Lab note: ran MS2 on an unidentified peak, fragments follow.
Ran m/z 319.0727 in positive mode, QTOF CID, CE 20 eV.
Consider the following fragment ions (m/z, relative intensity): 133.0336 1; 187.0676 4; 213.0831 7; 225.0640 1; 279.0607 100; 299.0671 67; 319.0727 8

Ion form [M+H]+; neutral M computed as 319.0727 - 1.0073 = 318.0654.
Accurate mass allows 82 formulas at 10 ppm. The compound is C13H13F3N2O2S (+1.4 ppm, 7 rings plus double bonds).
Identify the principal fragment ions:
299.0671 C13H13F2N2O2S+, loss of hydrogen fluoride (FH)
279.0607 C13H12FN2O2S+, loss of F2H2
The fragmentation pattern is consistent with N#Cc1ccc(C(F)(F)F)c(NCC2CCCS2(=O)=O)c1, formula C13H13F3N2O2S.
